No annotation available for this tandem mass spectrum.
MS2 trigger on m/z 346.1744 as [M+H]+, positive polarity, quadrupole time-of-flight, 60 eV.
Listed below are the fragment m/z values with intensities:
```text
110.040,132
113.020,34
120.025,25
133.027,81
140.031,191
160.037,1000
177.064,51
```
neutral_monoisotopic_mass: 345.1664. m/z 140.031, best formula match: C7H4F2N+. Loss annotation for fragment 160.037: C9H18N2O2. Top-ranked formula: C16H22F3N3O2. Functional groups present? urea; pyridine; trifluoromethyl. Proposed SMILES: CC1(C)CC(CNC(=O)NCc2cccc(C(F)(F)F)n2)CCO1.
